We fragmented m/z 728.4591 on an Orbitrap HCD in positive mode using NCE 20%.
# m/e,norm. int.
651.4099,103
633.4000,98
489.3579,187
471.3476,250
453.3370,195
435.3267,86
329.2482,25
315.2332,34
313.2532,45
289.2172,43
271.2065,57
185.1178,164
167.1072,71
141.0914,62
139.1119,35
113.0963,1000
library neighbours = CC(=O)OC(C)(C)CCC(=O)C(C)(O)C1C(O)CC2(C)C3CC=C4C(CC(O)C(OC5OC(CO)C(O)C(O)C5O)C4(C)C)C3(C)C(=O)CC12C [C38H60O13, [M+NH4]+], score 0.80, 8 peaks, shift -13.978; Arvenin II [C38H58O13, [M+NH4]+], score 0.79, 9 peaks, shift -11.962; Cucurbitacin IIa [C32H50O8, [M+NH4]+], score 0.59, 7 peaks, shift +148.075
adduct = [M+NH4]+
formula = C38H62O12
precursor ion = C38H66NO12+
fragments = 471.3476 C30H47O4+, 453.3370 C30H45O3+, 113.0963 C7H13O+
smiles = CC(=O)OC1CC2(C)C3CC=C4C(CC(OC5OC(CO)C(O)C(O)C5O)C(O)C4(C)C)C3(C)CCC2(C)C1C(C)(O)C(=O)CCC(C)(C)O
